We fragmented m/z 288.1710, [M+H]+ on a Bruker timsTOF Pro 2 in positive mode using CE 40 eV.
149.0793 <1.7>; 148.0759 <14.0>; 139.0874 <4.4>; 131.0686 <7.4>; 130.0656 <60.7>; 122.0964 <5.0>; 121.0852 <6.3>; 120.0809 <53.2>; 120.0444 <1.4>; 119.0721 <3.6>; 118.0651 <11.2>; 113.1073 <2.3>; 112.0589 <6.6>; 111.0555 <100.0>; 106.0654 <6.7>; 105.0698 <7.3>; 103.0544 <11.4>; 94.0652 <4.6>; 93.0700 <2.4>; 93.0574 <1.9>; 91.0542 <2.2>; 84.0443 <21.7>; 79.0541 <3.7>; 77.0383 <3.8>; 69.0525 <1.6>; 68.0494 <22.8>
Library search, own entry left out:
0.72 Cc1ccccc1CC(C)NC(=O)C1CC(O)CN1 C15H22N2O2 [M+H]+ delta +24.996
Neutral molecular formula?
C16H21N3O2
functional_groups:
amide; nitrile; benzene ring
Elucidated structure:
CCc1ccccc1NC(=O)C(=O)N(CC)CC(C)C#N
